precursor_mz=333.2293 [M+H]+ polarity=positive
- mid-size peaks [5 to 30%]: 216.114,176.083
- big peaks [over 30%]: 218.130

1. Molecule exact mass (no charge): 332.2212
2. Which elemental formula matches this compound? C18H28N4O2
3. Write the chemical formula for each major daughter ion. 218.130 C12H16N3O+, 216.114 C12H14N3O+, 176.083 C9H10N3O+
4. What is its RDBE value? 7
5. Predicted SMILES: Cc1cc(CNC(=O)N2CC(C)OCC2C)cc(N2CCCC2)n1
6. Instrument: Bruker timsTOF Pro 2
7. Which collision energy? 40 eV
8. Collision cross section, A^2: 190.4
